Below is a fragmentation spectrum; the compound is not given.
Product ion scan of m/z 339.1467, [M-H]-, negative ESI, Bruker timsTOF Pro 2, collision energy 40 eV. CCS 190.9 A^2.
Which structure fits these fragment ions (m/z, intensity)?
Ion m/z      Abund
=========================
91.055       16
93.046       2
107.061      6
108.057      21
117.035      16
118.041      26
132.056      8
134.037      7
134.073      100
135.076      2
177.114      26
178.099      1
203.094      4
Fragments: 177.114 C9H13N4-; 134.073 C7H8N3-; 118.041 C6H4N3-
Formula: C18H20N4O3
Smiles: Cc1nccnc1N1CCN(C(=O)Cc2ccc(C(=O)O)cc2)CC1
Name: 4-{2-[4-(3-methylpyrazin-2-yl)piperazin-1-yl]-2-oxoethyl}benzoic acid
